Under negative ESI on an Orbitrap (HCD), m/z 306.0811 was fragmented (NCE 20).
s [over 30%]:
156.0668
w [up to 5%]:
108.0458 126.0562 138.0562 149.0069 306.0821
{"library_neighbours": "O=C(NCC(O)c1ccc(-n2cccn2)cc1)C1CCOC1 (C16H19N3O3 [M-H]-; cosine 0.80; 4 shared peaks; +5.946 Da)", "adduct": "[M-H]-", "formula": "C15H17NO4S", "smiles": "O=C(NCC(O)c1ccc(-c2cccs2)o1)C1CCOC1"}
